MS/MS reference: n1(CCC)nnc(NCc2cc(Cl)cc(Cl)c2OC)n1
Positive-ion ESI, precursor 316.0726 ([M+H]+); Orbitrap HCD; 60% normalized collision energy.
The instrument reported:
89.038 3
91.054 2 C7H7+
98.999 3
122.999 15 C7H4Cl+
124.007 4 C7H5Cl+
125.015 37 C7H6Cl+
126.023 7 C7H7Cl+
153.010 3 C8H6ClO+
153.021 3
158.976 100 C7H5Cl2+
160.992 11 C7H7Cl2+
188.987 11 C8H7Cl2O+
